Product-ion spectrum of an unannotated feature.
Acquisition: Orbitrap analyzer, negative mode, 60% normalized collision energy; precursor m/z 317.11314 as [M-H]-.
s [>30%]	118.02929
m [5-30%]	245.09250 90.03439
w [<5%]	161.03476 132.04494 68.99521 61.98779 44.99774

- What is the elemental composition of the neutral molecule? C16H18N2O5
- Elucidated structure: O=C(O)CCN(C(=O)c1nccc2occc12)C1CCOCC1
